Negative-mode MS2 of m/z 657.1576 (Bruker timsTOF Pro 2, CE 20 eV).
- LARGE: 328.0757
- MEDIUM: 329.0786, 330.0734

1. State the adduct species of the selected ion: [2M-H]-
2. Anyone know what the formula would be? C15H17ClFNO4
3. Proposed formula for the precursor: C30H33Cl2F2N2O8-
